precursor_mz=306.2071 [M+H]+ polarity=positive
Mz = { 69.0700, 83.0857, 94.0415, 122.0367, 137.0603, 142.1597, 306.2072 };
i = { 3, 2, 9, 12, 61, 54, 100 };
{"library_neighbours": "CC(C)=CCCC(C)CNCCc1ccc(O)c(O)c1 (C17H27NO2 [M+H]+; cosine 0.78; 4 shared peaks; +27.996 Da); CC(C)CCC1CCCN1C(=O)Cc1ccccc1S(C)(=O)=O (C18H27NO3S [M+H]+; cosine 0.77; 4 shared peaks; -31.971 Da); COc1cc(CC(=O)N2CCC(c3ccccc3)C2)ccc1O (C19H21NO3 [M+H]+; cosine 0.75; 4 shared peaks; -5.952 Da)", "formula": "C18H27NO3", "precursor_ion": "C18H28NO3+", "fragments": "142.1597 C9H20N+; 137.0603 C8H9O2+; 122.0367 C7H6O2+; 94.0415 C6H6O+; 69.0700 C5H9+", "smiles": "COc1ccc(CC(=O)N2CCCC(C(C)(C)C)C2)cc1O", "instrument": "Bruker timsTOF Pro 2", "collision_energy": "20/40/60 eV combined", "ccs": "178.5"}
